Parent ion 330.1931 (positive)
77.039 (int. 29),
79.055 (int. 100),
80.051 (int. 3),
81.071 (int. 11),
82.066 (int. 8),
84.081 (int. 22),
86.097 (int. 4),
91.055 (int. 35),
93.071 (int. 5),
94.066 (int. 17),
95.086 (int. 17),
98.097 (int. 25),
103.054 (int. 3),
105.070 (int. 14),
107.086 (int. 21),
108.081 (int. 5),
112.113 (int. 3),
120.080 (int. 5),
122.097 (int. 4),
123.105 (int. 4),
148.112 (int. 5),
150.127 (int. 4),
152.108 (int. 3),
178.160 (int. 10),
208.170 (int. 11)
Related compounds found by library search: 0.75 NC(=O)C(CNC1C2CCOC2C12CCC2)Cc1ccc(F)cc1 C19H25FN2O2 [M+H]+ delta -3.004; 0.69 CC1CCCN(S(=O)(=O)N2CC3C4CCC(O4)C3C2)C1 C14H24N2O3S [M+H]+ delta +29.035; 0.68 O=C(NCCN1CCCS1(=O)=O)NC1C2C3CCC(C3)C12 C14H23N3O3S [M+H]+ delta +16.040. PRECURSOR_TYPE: [M+H]+. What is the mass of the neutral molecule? 329.1852. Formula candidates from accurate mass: C12H26F3N5S (-0.8 ppm), C9H25ClFN9O (+1.1 ppm), C17H23N5O2 (+2.0 ppm), C12H21F2N9 (-9.0 ppm); 26 CHNOPSFCl formulas within 10 ppm. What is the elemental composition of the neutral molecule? C17H23N5O2. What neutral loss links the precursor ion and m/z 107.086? C9H13N5O2. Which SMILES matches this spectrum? CC1(C)CN(C(=O)Cn2cnc(C#N)n2)CC2(CC3CCC2C3)O1. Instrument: Bruker timsTOF Pro 2. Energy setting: 60 eV. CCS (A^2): 188.0.
